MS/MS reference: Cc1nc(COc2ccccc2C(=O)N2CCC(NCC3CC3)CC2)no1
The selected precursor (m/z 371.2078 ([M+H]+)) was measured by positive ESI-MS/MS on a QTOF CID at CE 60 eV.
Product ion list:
92.026 7
93.034 11 C6H5O+
97.040 9 C4H5N2O+
120.021 6
121.029 100 C7H5O2+
175.051 2 C9H7N2O2+
186.056 3
CCS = 183.8
